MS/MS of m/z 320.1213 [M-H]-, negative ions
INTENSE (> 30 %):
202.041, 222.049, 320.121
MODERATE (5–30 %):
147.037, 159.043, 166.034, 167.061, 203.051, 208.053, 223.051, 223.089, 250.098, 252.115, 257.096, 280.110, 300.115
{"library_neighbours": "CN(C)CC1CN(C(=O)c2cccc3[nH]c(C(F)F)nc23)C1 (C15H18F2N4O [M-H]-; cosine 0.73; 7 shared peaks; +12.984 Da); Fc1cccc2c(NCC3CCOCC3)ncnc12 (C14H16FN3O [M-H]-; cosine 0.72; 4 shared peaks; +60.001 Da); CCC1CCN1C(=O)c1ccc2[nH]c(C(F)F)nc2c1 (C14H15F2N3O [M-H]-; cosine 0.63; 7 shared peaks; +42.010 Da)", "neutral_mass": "321.1289", "candidate_formulas": "C16H17F2N3O2 (-1.0 ppm), C13H24ClN3O2S (+2.5 ppm), C18H21ClFNO (-3.1 ppm), C9H14F3N9O (+3.8 ppm); 43 CHNOPSFCl formulas within 10 ppm", "formula": "C16H17F2N3O2", "precursor_ion": "C16H16F2N3O2-", "fragments": "300.115 C16H15FN3O2-; 280.110 C16H14N3O2-; 250.098 C15H12N3O-; 222.049 C10H6F2N3O-; 166.034 C8H4F2N2-", "smiles": "O=C(c1cccc2[nH]c(C(F)F)nc12)N1CC(C2CCOC2)C1", "instrument": "Bruker timsTOF Pro 2", "collision_energy": "40 eV", "ccs": "172.3"}
